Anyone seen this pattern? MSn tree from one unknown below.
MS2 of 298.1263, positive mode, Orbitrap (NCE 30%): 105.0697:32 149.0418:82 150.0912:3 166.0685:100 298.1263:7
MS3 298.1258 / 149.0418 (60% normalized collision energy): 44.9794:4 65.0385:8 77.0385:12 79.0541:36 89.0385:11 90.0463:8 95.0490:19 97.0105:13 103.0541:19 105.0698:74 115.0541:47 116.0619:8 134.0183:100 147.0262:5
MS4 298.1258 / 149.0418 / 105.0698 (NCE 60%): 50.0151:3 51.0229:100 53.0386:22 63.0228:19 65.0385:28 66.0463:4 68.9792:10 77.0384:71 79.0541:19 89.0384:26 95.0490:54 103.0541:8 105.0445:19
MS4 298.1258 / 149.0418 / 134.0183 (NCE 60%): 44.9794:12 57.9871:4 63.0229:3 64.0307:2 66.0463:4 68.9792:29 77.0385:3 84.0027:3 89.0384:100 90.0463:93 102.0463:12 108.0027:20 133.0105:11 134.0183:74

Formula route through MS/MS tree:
C18H20NOS+, minus C9H11NO gives C9H9S+, minus CS gives C8H9+
C18H20NOS+, minus C9H11NO gives C9H9S+, minus CH3 gives C8H6S+
Adduct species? [M+H-H2O]+
Determine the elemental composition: C18H21NO2S
Structure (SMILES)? Cc1cccc(CC(=O)NCC2(O)CCCc3sccc32)c1
